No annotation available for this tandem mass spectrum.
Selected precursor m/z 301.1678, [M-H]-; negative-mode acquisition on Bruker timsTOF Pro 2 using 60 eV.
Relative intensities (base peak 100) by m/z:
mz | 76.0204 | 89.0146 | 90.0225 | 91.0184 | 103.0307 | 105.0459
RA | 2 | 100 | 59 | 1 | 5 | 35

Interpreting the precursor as [M-H]- gives M = 301.1678 + 1.0073, i.e. 302.1751 Da.
Accurate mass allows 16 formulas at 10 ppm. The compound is C16H22N4O2 (+2.6 ppm, 8 rings plus double bonds).
Going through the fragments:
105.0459 C6H5N2-, loss of C10H16N2O2
103.0307 C6H3N2-, loss of C10H18N2O2
90.0225 C5H2N2-, loss of C11H19N2O2
89.0146 C5HN2-, loss of C11H20N2O2
Here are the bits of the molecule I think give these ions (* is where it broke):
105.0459 *c1ccc(C#N)n1C
103.0307 *c1ccc(C#N)n1C
90.0225 *c1ccc(C#N)n1*
89.0146 *c1ccc(C#N)n1*
Correct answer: Cn1c(C#N)ccc1C(=O)NC1CCCC1N1CCC(O)C1 with formula C16H22N4O2
